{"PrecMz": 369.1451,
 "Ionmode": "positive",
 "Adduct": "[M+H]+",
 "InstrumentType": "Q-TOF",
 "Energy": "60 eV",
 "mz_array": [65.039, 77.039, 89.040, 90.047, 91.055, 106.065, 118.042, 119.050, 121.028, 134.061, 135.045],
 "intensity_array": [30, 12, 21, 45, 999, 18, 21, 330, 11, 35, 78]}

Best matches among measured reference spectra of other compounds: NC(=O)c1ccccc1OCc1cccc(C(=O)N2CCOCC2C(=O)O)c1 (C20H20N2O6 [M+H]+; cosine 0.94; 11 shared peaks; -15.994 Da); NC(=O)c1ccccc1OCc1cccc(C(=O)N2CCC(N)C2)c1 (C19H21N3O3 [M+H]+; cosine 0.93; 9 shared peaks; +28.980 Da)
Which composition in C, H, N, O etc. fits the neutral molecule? C20H20N2O5
Formula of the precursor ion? C20H21N2O5+
Label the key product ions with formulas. 135.045 C8H7O2+; 134.061 C8H8NO+; 119.050 C8H7O+; 91.055 C7H7+; 90.047 C7H6+
Which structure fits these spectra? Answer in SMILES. NC(=O)c1ccccc1OCc1cccc(C(=O)N2CCCC2C(=O)O)c1
